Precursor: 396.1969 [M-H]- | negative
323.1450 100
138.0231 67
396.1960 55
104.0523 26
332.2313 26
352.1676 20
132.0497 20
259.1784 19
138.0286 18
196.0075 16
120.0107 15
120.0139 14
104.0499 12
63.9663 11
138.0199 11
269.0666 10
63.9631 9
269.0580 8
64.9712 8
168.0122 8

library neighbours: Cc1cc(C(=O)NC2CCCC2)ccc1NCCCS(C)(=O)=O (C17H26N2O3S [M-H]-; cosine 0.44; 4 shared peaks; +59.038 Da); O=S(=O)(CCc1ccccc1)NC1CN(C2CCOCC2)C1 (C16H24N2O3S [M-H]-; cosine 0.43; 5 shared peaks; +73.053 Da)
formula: C19H31N3O4S
smiles: CCC1CCC(C)N(C(=O)NCc2ccccc2S(=O)(=O)N(C)CCO)C1
name: rac-(2R,5R)-5-ethyl-N-({2-[(2-hydroxyethyl)(methyl)sulfamoyl]phenyl}methyl)-2-methylpiperidine-1-carboxamide
instrument: Bruker timsTOF Pro 2
collision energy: stepped 20/40/60 eV
ccs: 191.2
